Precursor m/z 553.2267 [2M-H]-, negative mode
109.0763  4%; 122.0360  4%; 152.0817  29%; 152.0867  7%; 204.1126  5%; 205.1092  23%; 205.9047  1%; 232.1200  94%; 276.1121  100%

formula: C12H15N5O3
name: 2-[4-(1-propyl-1H-pyrazole-5-amido)-1H-pyrazol-1-yl]acetic acid
smiles: CCCn1nccc1C(=O)Nc1cnn(CC(=O)O)c1
instrument: Bruker timsTOF Pro 2
collision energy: 40 eV
ccs: 231.9
